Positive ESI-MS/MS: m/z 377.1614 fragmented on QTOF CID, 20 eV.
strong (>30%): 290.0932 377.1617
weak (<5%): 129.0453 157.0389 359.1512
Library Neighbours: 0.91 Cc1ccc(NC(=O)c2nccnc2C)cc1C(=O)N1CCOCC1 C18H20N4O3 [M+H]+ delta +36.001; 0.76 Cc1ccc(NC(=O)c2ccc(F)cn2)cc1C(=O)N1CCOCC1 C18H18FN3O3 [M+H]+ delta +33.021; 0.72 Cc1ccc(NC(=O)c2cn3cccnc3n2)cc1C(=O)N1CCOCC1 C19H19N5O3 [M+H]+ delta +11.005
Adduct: [M+H]+
Formula: C21H20N4O3
Fragments: 290.0932 C17H12N3O2+
Smiles: O=C(c1cc(NC(=O)c2cnc3ccccc3n2)ccc1C)N1CCOCC1
Name: N-[4-methyl-3-(morpholine-4-carbonyl)phenyl]quinoxaline-2-carboxamide
